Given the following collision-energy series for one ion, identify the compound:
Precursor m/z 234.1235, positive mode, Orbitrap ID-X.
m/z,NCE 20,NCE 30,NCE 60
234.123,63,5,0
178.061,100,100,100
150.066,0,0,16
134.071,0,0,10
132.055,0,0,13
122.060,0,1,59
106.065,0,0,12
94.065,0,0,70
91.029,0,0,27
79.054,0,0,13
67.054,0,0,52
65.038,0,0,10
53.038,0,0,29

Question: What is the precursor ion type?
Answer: [M+H]+
Question: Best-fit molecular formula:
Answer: C12H15N3O2
Question: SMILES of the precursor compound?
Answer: CCC(C)n1ncc2c(C(=O)O)cc(C)nc21
Question: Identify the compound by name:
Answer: 1-(butan-2-yl)-6-methyl-1H-pyrazolo[3,4-b]pyridine-4-carboxylic acid
